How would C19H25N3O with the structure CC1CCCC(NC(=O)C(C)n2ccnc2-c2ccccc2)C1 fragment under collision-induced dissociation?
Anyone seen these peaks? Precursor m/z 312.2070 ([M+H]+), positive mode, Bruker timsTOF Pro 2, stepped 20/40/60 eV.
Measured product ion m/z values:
312.2079 999
145.0767 824
140.1442 96
97.1014 69
104.0498 45
CCS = 180.6
